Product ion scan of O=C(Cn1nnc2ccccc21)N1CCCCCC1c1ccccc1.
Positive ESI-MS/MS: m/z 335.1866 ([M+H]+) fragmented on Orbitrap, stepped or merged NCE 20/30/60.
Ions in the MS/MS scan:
S (>30%)	91.0540 98.0962 216.1384 335.1866
M (5-30%)	44.0494 55.0541 56.0493 105.0696 115.0541 129.0697 157.1010 174.1277
